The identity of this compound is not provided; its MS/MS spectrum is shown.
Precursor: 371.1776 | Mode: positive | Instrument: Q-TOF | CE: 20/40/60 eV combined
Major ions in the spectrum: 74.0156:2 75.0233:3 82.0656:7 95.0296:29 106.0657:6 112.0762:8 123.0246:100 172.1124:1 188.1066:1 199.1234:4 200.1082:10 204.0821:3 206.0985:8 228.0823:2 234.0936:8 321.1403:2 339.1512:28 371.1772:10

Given [M+H]+, one obtains M = 371.1776 - 1.0073 = 370.1703 Da.
Accurate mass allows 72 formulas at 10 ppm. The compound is C21H23FN2O3 (+2.8 ppm, 11 rings plus double bonds).
Peak-by-peak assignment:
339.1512 C20H20FN2O2+, loss of methanol (CH4O)
234.0936 C13H13FNO2+, loss of C8H11NO
206.0985 C12H13FNO+, loss of C9H11NO2
123.0246 C7H4FO+, loss of C14H20N2O2
112.0762 C6H10NO+, loss of C15H14FNO2
95.0296 C6H4F+, loss of C15H20N2O3
82.0656 C5H8N+, loss of C16H16FNO3
Q: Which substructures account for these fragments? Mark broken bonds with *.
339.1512 *Cc1cccc(NC(=O)C2CCN(C(=O)c3ccc(F)cc3)CC2)c1
234.0936 *C(=O)C1CCN(C(=O)c2ccc(F)cc2)CC1
206.0985 *C1CCN(C(=O)c2ccc(F)cc2)CC1
123.0246 *C(=O)c1ccc(F)cc1
With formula C21H23FN2O3, the structure that explains the spectrum is C(=O)(Nc1cccc(COC)c1)C1CCN(C(=O)c2ccc(F)cc2)CC1.
